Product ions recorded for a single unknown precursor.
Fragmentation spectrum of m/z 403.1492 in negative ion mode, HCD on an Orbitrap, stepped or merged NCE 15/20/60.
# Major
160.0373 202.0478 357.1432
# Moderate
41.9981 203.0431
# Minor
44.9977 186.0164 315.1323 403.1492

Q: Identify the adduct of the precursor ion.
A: [M+HCOO]-
Q: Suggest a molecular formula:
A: C17H21F3N2O3
Q: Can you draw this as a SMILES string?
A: CC(=O)Nc1cc(C(=O)NC2CCC(CO)CC2)cc(C(F)(F)F)c1
